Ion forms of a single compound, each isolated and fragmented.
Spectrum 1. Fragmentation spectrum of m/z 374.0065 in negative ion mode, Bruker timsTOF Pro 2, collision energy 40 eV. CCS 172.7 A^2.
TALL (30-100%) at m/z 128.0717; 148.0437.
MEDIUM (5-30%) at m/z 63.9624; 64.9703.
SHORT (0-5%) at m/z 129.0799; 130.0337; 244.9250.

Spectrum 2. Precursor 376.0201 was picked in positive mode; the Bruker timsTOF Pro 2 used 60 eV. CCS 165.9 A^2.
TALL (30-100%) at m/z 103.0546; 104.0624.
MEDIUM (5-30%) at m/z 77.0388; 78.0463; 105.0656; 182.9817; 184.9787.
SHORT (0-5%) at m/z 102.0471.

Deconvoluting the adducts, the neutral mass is 375.0138 from 374.0065 as [M-H]-, 375.0128 from 376.0201 as [M+H]+.
{"formula": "C14H18BrNO4S", "fragments": "from the [M+H]+ precursor, 182.9817 C8H8Br+; 104.0624 C8H8+; 103.0546 C8H7+; 78.0463 C6H6+; 77.0388 C6H5+", "smiles": "c1ccc(CCS(=O)(=O)N2CCCC(C(=O)O)C2)c(Br)c1"}
